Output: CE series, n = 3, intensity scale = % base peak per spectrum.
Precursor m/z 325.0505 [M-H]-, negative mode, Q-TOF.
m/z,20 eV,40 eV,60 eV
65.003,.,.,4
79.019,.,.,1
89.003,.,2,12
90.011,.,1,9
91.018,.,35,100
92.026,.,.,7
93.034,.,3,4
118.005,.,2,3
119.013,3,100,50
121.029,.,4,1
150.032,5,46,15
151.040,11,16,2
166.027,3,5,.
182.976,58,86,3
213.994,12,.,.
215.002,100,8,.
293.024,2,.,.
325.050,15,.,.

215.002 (C8H7O5S-) dominates at low energy and 91.018 (C6H3O-) at high energy.
Fragments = 215.002 C8H7O5S-; 213.994 C8H6O5S-; 182.976 C7H3O4S-; 151.040 C8H7O3-; 150.032 C8H6O3-; 119.013 C7H3O2-; 91.018 C6H3O-; 89.003 C6HO-
Formula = C13H14N2O6S
Smiles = COC(=O)c1cc(S(=O)(=O)Nc2c(C)noc2C)ccc1O
